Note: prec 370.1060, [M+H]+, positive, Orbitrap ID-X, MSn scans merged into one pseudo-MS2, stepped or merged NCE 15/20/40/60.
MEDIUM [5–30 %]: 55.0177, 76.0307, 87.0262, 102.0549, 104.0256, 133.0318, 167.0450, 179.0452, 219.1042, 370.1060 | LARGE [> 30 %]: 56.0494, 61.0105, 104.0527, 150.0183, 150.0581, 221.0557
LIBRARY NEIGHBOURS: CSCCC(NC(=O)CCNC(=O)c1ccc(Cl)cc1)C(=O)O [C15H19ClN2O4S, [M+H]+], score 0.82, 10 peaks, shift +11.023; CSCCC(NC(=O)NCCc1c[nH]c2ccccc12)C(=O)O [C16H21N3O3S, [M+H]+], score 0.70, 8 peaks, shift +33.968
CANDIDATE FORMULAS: C18H15F4NO3 (-0.2 ppm), C17H24NO2PS2 (+0.3 ppm), C15H19N3O6S (-2.0 ppm), C13H13F2N7O4 (-2.7 ppm); 59 CHNOPSFCl formulas within 5 ppm
FORMULA: C15H19N3O6S
PRECURSOR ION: C15H20N3O6S+
SMILES: c1cc([N+](=O)[O-])ccc1C(=O)NCCC(=O)NC(CCSC)C(=O)O
